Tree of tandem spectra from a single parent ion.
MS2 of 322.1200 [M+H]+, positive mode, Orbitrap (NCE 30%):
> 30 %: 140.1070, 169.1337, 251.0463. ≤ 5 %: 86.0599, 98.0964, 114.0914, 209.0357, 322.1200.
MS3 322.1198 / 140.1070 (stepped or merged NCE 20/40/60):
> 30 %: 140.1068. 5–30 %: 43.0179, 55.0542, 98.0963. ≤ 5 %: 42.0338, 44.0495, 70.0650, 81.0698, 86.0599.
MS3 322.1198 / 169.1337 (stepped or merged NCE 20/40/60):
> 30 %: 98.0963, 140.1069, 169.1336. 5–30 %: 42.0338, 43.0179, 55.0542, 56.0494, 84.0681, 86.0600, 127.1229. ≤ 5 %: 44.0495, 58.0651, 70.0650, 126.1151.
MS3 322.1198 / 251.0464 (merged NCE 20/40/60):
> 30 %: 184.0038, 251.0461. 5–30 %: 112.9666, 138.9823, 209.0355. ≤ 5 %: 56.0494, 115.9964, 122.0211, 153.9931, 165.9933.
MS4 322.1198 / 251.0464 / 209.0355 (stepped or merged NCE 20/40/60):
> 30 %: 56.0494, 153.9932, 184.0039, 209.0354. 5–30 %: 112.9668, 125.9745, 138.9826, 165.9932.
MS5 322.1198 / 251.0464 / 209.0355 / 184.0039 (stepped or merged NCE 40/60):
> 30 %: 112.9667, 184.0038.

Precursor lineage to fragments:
C13H19F3N3OS+, minus C5H5F3N2S gives C8H14NO+
C13H19F3N3OS+, minus C4H2F3NS gives C9H17N2O+
C13H19F3N3OS+, minus C4H9N gives C9H10F3N2OS+, minus C2H2O gives C7H8F3N2S+
{"formula": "C13H18F3N3OS", "smiles": "CC(=O)N1CCN(Cc2ncc(C(F)(F)F)s2)C(C)(C)C1"}
